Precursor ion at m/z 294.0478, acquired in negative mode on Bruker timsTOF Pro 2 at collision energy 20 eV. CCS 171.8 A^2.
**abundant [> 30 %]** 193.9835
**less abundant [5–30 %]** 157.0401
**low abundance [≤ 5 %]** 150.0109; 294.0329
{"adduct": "[M-H]-", "neutral_mass": "295.0546", "candidate_formulas": "C13H14ClN3OS (+1.6 ppm), C19H6FN3 (+1.7 ppm), C11H16ClFNO3P (+3.5 ppm), C15H15Cl2NO (+6.8 ppm), C10H9F4N3O3 (-9.9 ppm); 54 CHNOPSFCl formulas within 10 ppm", "formula": "C13H14ClN3OS", "precursor_ion": "C13H13ClN3OS-", "fragments": "193.9835 C9H5ClNS-", "smiles": "CN(C)C(=O)NCc1cnc(-c2ccc(Cl)cc2)s1"}
